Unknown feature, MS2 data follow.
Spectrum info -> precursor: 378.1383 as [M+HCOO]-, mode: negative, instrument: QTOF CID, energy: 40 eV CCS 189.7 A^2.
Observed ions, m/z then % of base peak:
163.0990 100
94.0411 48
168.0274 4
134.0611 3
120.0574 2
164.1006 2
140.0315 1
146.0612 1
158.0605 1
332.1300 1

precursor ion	C17H18F2N5O3-
fragments	168.0274 C8H4F2NO-; 163.0990 C8H11N4-; 94.0411 C4H4N3-
formula	C16H17F2N5O
smiles	O=C(NCc1ccc(F)c(F)c1)N1CCN(c2cccnn2)CC1
name	N-[(3,4-difluorophenyl)methyl]-4-(pyridazin-3-yl)piperazine-1-carboxamide
